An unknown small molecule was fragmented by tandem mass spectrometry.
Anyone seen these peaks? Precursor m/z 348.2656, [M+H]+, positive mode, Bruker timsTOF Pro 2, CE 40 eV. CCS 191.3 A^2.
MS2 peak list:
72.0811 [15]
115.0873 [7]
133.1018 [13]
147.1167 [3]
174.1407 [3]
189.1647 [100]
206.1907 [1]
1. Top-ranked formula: C20H33N3O2
2. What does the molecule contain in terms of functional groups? amide; urea; benzene ring
3. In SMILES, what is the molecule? Cc1cc(C(C)(C)C)cc(C)c1CCNC(=O)C(NC(N)=O)C(C)C
